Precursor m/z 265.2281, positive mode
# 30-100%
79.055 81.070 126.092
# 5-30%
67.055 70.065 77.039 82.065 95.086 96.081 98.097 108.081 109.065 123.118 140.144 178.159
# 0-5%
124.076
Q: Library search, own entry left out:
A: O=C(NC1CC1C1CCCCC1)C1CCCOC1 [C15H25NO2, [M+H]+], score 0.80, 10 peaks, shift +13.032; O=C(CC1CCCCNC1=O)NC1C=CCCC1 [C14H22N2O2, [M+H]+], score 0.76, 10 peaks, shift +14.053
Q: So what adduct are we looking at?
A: [M+H]+
Q: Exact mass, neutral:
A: 264.2202
Q: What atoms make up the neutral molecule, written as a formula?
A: C16H28N2O
Q: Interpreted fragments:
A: 178.159 C12H20N+, 140.144 C9H18N+, 126.092 C7H12NO+, 108.081 C7H10N+, 96.081 C6H10N+, 82.065 C5H8N+, 81.070 C6H9+, 79.055 C6H7+
Q: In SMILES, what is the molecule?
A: NC1CCC(C(=O)N2CCCCC2C2CCC2)CC1
Q: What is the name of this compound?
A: (1r,4r)-4-(2-cyclobutylpiperidine-1-carbonyl)cyclohexan-1-amine
Q: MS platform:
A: Bruker timsTOF Pro 2
Q: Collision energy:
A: 40 eV
Q: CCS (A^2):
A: 165.7
